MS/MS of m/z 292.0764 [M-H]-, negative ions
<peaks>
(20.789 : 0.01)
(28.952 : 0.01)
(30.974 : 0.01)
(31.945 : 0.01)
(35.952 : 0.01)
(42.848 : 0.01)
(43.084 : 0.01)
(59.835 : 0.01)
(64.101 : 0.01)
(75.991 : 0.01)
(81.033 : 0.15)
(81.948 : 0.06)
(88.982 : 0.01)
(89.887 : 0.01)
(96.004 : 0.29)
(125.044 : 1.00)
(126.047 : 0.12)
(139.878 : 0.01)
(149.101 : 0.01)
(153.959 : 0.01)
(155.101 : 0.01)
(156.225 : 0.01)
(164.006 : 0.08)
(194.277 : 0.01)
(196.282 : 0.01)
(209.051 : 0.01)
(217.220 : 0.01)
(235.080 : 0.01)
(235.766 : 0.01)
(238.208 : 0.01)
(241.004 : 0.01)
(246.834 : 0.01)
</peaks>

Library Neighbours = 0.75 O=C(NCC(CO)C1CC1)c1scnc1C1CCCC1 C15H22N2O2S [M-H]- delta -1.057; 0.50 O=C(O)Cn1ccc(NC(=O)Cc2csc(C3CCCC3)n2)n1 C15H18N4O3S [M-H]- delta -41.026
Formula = C13H15N3O3S
Smiles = CCCc1ccc(C(=O)Nc2ccn(CC(=O)O)n2)s1
Instrument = Bruker timsTOF Pro 2
Collision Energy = 60 eV
Ccs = 243.9
